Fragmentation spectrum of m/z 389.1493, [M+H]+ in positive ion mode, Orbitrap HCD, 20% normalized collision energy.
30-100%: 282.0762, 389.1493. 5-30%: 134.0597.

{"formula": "C23H20N2O4", "precursor_ion": "C23H21N2O4+", "fragments": "282.0762 C16H12NO4+; 134.0597 C8H8NO+", "smiles": "Cc1ccc(C(=O)N(C)c2ccccc2)cc1NC(=O)c1ccc2c(c1)OCO2"}
